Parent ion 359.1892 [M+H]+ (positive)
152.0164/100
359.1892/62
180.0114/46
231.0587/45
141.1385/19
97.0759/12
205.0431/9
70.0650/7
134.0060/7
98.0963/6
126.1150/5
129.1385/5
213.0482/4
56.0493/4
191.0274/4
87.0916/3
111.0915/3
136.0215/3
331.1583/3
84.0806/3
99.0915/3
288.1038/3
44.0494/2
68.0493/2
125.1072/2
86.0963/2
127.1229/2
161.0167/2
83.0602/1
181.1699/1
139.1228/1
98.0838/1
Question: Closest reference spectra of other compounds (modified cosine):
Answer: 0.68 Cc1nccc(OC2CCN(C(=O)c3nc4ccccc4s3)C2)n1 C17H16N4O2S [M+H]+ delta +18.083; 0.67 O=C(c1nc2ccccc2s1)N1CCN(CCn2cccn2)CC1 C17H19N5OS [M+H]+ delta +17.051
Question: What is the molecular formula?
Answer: C19H26N4OS
Question: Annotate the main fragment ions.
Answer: 231.0587 C12H11N2OS+; 205.0431 C10H9N2OS+; 141.1385 C8H17N2+; 97.0759 C5H9N2+; 70.0650 C4H8N+
Question: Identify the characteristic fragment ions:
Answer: 70.0650 = pyrrolinium (proline/pyrrolidine immonium)
Question: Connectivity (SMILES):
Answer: CC(C)N1CCN(C2CCN(C(=O)c3nccc4ccsc34)C2)CC1
Question: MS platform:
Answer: Orbitrap ID-X
Question: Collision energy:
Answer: stepped or merged NCE 20/45/60
